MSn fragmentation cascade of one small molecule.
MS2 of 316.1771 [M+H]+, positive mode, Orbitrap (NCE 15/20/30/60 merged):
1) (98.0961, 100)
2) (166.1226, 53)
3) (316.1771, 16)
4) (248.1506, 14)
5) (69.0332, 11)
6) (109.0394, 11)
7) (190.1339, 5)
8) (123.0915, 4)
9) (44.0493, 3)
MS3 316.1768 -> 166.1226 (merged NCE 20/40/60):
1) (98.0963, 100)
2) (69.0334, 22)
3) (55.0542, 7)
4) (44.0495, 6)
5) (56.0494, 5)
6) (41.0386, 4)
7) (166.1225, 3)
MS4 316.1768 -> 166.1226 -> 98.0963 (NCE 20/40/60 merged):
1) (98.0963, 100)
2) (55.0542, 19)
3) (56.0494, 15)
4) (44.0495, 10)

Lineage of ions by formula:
C16H22N5O2+ -(C6H6N4O)-> C10H16NO+ -(C4H4O)-> C6H12N+
1. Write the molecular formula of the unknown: C16H21N5O2
2. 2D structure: C1(c2noc(-c3cnn(C)c3)n2)CCCCCN1C(=O)C1CC1
